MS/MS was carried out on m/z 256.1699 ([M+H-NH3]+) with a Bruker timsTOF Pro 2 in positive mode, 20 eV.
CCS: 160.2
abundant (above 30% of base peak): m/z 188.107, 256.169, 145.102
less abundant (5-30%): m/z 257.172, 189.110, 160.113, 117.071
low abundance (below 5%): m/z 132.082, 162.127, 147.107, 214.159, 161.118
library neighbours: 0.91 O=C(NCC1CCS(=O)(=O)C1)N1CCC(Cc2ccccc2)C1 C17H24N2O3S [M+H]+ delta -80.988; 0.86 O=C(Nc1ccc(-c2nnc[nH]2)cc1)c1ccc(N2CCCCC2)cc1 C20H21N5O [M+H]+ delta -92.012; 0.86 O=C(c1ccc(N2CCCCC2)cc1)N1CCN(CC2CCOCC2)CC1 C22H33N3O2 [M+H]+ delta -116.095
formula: C17H24N2O
smiles: CCC1c2ccccc2CCN1C(=O)CC1(N)CCC1
name: 2-(1-aminocyclobutyl)-1-(1-ethyl-1,2,3,4-tetrahydroisoquinolin-2-yl)ethan-1-one
